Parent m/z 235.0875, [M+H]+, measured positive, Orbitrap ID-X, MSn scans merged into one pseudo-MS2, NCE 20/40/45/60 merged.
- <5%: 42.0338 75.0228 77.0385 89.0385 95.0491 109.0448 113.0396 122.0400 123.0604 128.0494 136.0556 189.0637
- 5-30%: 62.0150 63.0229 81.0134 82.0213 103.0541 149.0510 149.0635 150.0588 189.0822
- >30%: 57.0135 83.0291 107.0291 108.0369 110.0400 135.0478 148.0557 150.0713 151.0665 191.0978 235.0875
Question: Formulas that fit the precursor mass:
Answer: C12H11FN2O2 (-1.0 ppm), C9H15ClF4 (+1.6 ppm), C15H10N2O (+3.9 ppm), C7H11F5N2O (+4.6 ppm); 8 CHNOPSFCl formulas within 5 ppm
Question: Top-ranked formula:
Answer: C12H11FN2O2
Question: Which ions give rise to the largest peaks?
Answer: 191.0978 C11H12FN2+, 189.0822 C11H10FN2+, 109.0448 C7H6F+, 75.0228 C6H3+
Question: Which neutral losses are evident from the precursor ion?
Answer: CO2 (carbon dioxide) to 191.0978; CH2O2 (formic acid (or H2O + CO)) to 189.0822
Question: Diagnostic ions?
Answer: 109.0448 = fluorobenzyl, 77.0385 = phenyl
Question: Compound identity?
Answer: 1-(4-fluorophenyl)-3,5-dimethyl-1H-pyrazole-4-carboxylic acid
Question: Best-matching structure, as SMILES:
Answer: Cc1nn(-c2ccc(F)cc2)c(C)c1C(=O)O
